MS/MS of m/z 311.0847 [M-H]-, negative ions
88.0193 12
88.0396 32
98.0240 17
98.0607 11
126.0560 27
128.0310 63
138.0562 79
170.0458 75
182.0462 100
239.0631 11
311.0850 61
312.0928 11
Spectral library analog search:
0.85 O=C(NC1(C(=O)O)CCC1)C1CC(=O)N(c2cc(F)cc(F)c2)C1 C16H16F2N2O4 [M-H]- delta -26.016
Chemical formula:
C14H14F2N2O4
Assign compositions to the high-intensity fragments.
182.0462 C8H8NO4-, 170.0458 C7H8NO4-, 138.0562 C7H8NO2-, 128.0310 C6H4F2N-, 126.0560 C6H8NO2-, 98.0240 C4H4NO2-, 88.0396 C3H6NO2-, 88.0193 C6H2N-
Proposed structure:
C(=O)(NC(C)C(=O)O)C1CC(=O)N(c2ccc(F)cc2F)C1
MS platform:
Bruker timsTOF Pro 2
Energy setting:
stepped 20/40/60 eV
Collision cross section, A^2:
181.5
